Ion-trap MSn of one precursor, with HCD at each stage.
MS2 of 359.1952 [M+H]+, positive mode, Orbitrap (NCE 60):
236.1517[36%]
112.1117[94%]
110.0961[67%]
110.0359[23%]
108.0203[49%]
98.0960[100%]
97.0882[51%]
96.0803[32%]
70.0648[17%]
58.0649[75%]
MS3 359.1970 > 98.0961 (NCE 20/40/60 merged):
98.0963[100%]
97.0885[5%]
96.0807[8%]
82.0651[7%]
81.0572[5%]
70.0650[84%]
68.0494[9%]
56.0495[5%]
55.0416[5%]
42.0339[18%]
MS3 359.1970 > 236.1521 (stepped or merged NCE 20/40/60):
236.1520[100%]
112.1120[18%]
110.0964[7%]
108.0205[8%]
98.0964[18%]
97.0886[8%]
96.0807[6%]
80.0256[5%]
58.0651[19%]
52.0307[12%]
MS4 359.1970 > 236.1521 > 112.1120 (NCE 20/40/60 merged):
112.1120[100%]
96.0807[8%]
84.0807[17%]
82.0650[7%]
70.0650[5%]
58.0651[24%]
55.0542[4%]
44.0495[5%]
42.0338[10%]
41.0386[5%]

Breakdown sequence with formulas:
C20H27N2O4+ -(C14H15NO4)-> C6H12N+
C20H27N2O4+ -(C7H7O2)-> C13H20N2O2+ -(C6H6NO2)-> C7H14N+
Q: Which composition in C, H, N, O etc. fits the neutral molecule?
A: C20H26N2O4
Q: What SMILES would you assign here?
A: COc1ccccc1OCc1ccc(C(=O)NCC2CCCN(C)C2)o1
